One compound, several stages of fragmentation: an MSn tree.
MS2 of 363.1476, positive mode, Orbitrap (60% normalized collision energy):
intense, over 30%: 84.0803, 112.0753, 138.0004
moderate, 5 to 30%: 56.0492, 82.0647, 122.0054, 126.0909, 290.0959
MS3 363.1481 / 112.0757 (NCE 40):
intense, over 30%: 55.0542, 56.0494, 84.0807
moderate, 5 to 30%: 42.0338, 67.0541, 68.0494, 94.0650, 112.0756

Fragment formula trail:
C17H23N4O3S+, minus C11H13N3O2S gives C6H10NO+
Adduct: [M+H]+
Formula: C17H22N4O3S
Smiles: CCC(=O)NCc1ccc(-c2noc(C3CCN(C(C)=O)CC3)n2)s1
Name: N-({5-[5-(1-ACETYLPIPERIDIN-4-YL)-1,2,4-OXADIAZOL-3-YL]THIOPHEN-2-YL}METHYL)PROPANAMIDE
